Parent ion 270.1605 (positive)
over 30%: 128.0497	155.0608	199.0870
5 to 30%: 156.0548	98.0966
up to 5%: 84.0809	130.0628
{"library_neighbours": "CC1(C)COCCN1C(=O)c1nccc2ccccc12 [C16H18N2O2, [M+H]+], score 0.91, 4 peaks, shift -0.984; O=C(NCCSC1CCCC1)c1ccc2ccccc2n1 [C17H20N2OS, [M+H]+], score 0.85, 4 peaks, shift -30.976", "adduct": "[M+H]+", "candidate_formulas": "C16H19N3O (+1.5 ppm), C13H20FN3O2 (-2.7 ppm), C11H25FNO3P (-8.9 ppm), C10H24ClN3O3 (+9.7 ppm); 12 CHNOPSFCl formulas within 10 ppm", "formula": "C16H19N3O", "groups": "amide, tertiary amine, benzene ring, pyridine, pyrrolidine", "smiles": "O=C(NCCN1CCCC1)c1ccc2ccccc2n1", "instrument": "Bruker timsTOF Pro 2", "collision_energy": "40 eV", "ccs": "166.5"}
